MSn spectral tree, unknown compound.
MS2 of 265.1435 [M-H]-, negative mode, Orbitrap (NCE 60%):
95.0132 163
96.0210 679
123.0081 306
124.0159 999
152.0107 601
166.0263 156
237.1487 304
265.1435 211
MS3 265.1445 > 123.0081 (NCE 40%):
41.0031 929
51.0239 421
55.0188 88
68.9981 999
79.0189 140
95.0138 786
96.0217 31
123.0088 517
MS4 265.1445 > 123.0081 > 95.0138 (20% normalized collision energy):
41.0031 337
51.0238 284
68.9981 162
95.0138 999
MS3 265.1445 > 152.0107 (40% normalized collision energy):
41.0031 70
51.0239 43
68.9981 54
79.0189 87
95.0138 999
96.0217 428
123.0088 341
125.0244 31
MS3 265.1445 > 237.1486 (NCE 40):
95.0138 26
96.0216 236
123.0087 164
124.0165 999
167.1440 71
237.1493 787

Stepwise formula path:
C15H21O4- -(C9H18O)-> C6H3O3- -(CO)-> C5H3O2-
C15H21O4- -(C8H17)-> C7H4O4-
C15H21O4- -(CO)-> C14H21O3-
Identify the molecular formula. C15H22O4
What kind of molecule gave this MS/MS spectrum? Organic oxygen compounds > Organooxygen compounds
Which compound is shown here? Homoembelin
Canonical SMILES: CCCCCCCCCC1=C(O)C(=O)C=C(O)C1=O
